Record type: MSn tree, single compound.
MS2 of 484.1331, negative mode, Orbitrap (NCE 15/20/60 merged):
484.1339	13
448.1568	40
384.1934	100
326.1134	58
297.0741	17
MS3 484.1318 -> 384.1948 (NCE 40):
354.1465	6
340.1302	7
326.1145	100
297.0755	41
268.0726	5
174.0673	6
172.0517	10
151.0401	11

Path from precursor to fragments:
C21H27ClN3O6S- -(ClHO2S)-> C21H26N3O4-
{"adduct": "[M+Cl]-", "formula": "C21H27N3O6S", "smiles": "CCOc1cc(C(=O)Nc2ccc3c(c2)N(C)S(=O)(=O)N3C)cc(OCC)c1OCC"}
